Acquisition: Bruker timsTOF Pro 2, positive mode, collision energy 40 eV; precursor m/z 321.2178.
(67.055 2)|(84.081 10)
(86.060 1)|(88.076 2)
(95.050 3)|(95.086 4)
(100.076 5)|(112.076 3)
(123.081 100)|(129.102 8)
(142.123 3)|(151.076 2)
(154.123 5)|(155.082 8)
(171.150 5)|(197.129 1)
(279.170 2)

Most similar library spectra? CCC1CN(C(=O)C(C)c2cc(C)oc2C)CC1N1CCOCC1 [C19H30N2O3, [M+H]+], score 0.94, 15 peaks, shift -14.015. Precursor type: [M+H]+. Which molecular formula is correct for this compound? C18H28N2O3. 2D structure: Cc1cc(C(C)C(=O)N2CC(C)C(N3CCOCC3)C2)c(C)o1. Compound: 2-(2,5-dimethylfuran-3-yl)-1-[3-methyl-4-(morpholin-4-yl)pyrrolidin-1-yl]propan-1-one.
